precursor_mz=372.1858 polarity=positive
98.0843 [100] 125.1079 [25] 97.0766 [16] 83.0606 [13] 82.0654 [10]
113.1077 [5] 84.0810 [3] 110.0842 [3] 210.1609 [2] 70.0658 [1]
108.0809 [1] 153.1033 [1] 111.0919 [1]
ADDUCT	[M+H]+
NEUTRAL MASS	371.1780
FORMULA	C19H25N5OS
FRAGMENTS	125.1079 C7H13N2+; 113.1077 C6H13N2+; 110.0842 C6H10N2+; 98.0843 C5H10N2+; 97.0766 C5H9N2+; 84.0810 C5H10N+; 83.0606 C4H7N2+; 82.0654 C5H8N+
SMILES	CC(C(=O)NC1CC1)N1CCN(Cc2nnc(-c3ccccc3)s2)CC1
INSTRUMENT	Bruker timsTOF Pro 2
COLLISION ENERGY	60 eV
CCS	193.1
